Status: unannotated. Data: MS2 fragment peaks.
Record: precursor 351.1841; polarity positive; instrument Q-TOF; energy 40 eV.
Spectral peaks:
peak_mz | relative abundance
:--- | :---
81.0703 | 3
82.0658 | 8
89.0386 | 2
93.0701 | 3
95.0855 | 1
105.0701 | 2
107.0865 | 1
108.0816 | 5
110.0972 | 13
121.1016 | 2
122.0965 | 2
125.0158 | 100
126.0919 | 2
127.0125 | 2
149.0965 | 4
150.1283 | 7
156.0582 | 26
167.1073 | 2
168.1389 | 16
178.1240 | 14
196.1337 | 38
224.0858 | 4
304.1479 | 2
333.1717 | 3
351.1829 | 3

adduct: [M+H]+
formula: C19H27ClN2O2
smiles: CN(Cc1ccccc1Cl)C(=O)C1CCOC1CC1CCNCC1
